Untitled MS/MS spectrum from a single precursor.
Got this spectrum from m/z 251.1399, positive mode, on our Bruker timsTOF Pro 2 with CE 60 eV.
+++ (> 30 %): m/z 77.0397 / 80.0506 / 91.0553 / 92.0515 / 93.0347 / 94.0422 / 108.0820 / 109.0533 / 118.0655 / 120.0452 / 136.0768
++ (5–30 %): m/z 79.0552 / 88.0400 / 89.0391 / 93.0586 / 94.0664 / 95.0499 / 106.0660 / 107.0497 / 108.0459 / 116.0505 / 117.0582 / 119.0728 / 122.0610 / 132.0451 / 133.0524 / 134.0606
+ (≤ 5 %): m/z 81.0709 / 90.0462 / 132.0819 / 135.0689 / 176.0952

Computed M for [M+H]+: 251.1399 - 1.0073 = 250.1326
Only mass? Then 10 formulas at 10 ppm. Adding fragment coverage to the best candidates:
C13H18N2O3 +3.5 ppm, 96%
C11H20F2N2S +4.4 ppm, 20%
C11H15FN6 -6.4 ppm, 57%
C8H19ClN6O +6.9 ppm, 12%
C7H19N6O2P +7.6 ppm, 62%
The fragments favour C13H18N2O3 (+3.5 ppm; RDBE 6).
Reading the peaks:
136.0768 C8H10NO+, loss of C5H9NO2
120.0452 C7H6NO+, loss of C6H13NO2
109.0533 C6H7NO+, loss of C7H12NO2
80.0506 C5H6N+, loss of C8H13NO3
77.0397 C6H5+, loss of C7H14N2O3; phenyl
Fragment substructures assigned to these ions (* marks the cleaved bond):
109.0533 *N(*)c1ccccc1O
77.0397 *c1ccccc1*
So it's CCOC(=O)N1CCN(c2ccccc2O)CC1, which fits C13H18N2O3.
Some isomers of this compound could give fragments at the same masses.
